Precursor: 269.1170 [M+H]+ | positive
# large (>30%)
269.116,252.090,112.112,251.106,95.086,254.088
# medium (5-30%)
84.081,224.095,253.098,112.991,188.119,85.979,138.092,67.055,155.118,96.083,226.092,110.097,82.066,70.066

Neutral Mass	268.1091
Formula	C12H17ClN4O
Diagnostic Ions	84.081 = tetrahydropyridinium (piperidine type)
Rdbe	6
Smiles	CC(N)C1CCCCN1C(=O)c1ncncc1Cl
Instrument	Bruker timsTOF Pro 2
Collision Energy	stepped 20/40/60 eV
Ccs	161.3
